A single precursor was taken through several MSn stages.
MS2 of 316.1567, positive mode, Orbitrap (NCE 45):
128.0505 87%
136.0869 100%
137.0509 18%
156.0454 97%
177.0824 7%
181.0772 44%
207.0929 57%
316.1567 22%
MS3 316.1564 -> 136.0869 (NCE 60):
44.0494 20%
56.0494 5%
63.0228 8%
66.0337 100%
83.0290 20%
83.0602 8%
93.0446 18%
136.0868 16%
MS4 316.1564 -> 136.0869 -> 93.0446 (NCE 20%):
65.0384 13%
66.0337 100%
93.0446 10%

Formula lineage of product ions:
C16H19FN5O+ -(C9H9FN2O)-> C7H10N3+ -(C2H5N)-> C5H5N2+
adduct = [M+H]+
formula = C16H18FN5O
smiles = Cc1cnc(C(=O)N2CCN(c3ncncc3C)CC2)c(F)c1
